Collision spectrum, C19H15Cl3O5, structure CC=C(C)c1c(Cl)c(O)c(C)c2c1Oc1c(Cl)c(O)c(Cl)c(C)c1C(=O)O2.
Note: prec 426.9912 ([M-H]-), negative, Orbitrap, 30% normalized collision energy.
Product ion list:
strong (>30%): 347.0223 [C18H13Cl2O3-] 375.9890 [C18H10Cl2O5-] 391.0125 [C19H13Cl2O5-]
medium (5-30%): 347.9940 [C17H10Cl2O4-] 355.0356 [C19H12ClO5-] 363.0174 [C18H13Cl2O4-] 426.9894 [C19H14Cl3O5-]
weak (<5%): 190.9666 [C7H5Cl2O2-] 216.9454 [C8H3Cl2O3-] 311.0463 [C18H12ClO3-] 327.0410 [C18H12ClO4-] 331.9994 [C17H10Cl2O3-]
